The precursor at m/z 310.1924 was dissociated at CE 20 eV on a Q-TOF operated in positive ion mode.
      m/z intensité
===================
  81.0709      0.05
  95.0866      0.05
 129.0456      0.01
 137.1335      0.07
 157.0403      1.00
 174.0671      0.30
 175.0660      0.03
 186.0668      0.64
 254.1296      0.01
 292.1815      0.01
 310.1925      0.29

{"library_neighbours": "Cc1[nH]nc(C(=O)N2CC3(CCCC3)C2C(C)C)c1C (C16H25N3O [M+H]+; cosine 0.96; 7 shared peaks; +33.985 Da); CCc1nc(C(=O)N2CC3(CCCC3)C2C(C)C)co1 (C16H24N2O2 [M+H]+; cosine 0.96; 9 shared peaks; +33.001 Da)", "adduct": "[M+H]+", "candidate_formulas": "C11H25ClFN7 (+2.3 ppm), C19H23N3O (+3.3 ppm), C14H29FNO3P (-5.8 ppm); 14 CHNOPSFCl formulas within 10 ppm", "formula": "C19H23N3O", "fragments": "186.0668 C10H8N3O+; 174.0671 C9H8N3O+; 157.0403 C9H5N2O+; 137.1335 C10H17+; 81.0709 C6H9+", "smiles": "CC(C)C1N(C(=O)c2cccc3nccnc23)CC12CCCC2"}
